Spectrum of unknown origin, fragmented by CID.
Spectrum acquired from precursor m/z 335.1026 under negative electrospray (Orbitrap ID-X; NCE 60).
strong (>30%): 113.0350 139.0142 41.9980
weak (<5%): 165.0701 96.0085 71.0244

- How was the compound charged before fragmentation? [M-H]-
- Formula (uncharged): C19H16N2O4
- Which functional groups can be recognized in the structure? carboxylic acid; nitrile; carbamate; benzene ring
- Compound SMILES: c12ccccc1-c1ccccc1C2COC(=O)NC(CC#N)C(=O)O
